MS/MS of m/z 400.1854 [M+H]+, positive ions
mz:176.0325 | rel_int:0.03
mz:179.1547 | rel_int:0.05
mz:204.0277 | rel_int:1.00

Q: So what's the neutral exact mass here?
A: 399.1770
Q: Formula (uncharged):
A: C19H24F3N3O3
Q: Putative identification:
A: 1-({1-[6-(2,2,2-trifluoroethoxy)pyridine-3-carbonyl]piperidin-4-yl}methyl)piperidin-2-one
Q: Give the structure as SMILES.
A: O=C1CCCCN1CC1CCN(C(=O)c2ccc(OCC(F)(F)F)nc2)CC1
Q: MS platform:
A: Bruker timsTOF Pro 2
Q: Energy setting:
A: 40 eV
Q: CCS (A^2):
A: 194.5
